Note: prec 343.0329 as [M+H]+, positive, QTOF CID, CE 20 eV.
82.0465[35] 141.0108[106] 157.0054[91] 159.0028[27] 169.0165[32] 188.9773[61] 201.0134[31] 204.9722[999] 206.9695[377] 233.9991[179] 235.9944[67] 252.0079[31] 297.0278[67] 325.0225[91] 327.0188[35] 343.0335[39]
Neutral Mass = 342.0253
Formula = C11H13ClF2N2O4S
Fragments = 325.0225 C11H12ClF2N2O3S+; 297.0278 C10H12ClF2N2O2S+; 233.9991 C8H9ClNO3S+; 204.9722 C7H6ClO3S+; 188.9773 C7H6ClO2S+; 82.0465 C2H6F2N+
Rdbe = 5
Smiles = COc1ccc(S(=O)(=O)NCC(=O)NCC(F)F)cc1Cl
Name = 2-(3-chloro-4-methoxybenzenesulfonamido)-N-(2,2-difluoroethyl)acetamide
